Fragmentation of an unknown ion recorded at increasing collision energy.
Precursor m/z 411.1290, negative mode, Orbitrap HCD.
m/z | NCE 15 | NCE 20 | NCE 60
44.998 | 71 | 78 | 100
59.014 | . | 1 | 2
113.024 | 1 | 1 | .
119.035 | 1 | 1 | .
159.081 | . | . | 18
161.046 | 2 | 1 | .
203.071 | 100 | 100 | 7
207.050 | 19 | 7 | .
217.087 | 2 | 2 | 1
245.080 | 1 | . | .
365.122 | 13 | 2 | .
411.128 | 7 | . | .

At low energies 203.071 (C12H11O3-) dominates the spectrum; 44.998 (CHO2-) does so at high energies.
{"adduct": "[M+HCOO]-", "fragments": "365.122 C18H21O8-; 207.050 C7H11O7-; 203.071 C12H11O3-; 159.081 C11H11O-; 44.998 CHO2-", "formula": "C18H22O8", "smiles": "C=C(C)C1Cc2cc(C(=O)OC3OC(CO)C(O)C(O)C3O)ccc2O1"}
